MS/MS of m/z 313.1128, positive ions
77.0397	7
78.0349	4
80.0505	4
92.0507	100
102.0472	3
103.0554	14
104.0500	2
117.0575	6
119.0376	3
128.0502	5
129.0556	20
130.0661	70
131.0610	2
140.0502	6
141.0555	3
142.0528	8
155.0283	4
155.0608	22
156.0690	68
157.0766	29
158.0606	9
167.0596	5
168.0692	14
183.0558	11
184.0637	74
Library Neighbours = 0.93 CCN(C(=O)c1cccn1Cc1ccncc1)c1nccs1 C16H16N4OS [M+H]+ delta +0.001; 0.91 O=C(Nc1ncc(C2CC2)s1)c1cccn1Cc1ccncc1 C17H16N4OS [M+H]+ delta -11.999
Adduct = [M+H]+
Formula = C16H16N4OS
Fragments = 184.0637 C11H8N2O+; 156.0690 C10H8N2+; 92.0507 C6H6N+
Smiles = c1(Cn2cccc2C(=O)Nc2ncc(CC)s2)ccncc1
Instrument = Bruker timsTOF Pro 2
Collision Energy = 60 eV
Ccs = 176.8
